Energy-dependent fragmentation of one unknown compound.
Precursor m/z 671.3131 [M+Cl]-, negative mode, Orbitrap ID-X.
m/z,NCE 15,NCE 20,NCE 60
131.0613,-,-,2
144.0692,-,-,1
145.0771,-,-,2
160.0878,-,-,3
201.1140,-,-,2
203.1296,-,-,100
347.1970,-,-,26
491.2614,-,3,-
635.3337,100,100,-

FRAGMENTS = 635.3337 C38H39N10-, 347.1970 C20H23N6-
FORMULA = C38H40N10
SMILES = Cc1ccc2nc(CN(CCN(Cc3nc4ccc(C)cc4[nH]3)Cc3nc4ccc(C)cc4[nH]3)Cc3nc4ccc(C)cc4[nH]3)[nH]c2c1
